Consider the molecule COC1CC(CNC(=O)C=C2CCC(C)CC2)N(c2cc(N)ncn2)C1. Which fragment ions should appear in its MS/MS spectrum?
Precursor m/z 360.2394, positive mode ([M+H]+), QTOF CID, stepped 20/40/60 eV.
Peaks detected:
strong (>30%): 360.242 [C19H30N5O2+]
medium (5-30%): 109.102 [C8H13+] 137.097 [C9H13O+] 207.125 [C10H15N4O+] 224.152 [C10H18N5O+]
weak (<5%): 93.071 [C7H9+] 135.067 [C6H7N4+] 175.099 [C9H11N4+] 180.114 [C9H14N3O+]
Collision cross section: 197.5
